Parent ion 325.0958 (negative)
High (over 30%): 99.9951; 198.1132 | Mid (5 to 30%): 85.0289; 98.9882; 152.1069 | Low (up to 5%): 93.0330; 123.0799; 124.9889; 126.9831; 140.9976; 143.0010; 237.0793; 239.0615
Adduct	[M-H]-
Neutral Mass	326.1033
Candidate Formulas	C15H19ClN2O4 (-0.8 ppm), C9H11F5N8 (+1.2 ppm), C16H20ClFN2S (+3.4 ppm), C12H19FO9 (+5.4 ppm), C18H21Cl2F (+8.1 ppm); 64 CHNOPSFCl formulas within 10 ppm
Formula	C15H19ClN2O4
Precursor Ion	C15H18ClN2O4-
Groups	carboxylic acid, amide, piperidine, aryl chloride
Smiles	OC(=O)C1CCC(C2CCN(C(=O)c3cc(Cl)c[nH]3)CC2)O1
Instrument	Bruker timsTOF Pro 2
Collision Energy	60 eV
Ccs	172.4
